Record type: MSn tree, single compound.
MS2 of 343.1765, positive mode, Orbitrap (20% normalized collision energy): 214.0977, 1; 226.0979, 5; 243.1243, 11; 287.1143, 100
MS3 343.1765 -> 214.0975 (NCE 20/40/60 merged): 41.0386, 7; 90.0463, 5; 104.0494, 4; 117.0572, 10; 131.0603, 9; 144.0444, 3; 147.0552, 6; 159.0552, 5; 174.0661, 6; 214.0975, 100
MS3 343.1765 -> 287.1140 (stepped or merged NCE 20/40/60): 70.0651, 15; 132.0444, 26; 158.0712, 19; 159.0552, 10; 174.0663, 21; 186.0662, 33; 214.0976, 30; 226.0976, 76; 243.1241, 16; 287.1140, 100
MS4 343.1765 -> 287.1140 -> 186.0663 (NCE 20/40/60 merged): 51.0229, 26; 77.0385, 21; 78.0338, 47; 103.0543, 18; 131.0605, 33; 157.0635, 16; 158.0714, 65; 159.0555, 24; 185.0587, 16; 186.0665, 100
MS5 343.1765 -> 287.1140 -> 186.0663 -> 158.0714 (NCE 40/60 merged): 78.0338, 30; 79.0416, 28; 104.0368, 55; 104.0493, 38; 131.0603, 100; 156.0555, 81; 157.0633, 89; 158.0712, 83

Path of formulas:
C18H23N4O3+ -(C6H11NO2)-> C12H12N3O+
C18H23N4O3+ -(C4H8)-> C14H15N4O3+ -(C4H7NO2)-> C10H8N3O+ -(CO)-> C9H8N3+
adduct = [M+H]+
formula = C18H22N4O3
smiles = CC(C)(C)OC(=O)N1CC(Cn2nc(-c3cccnc3)ccc2=O)C1
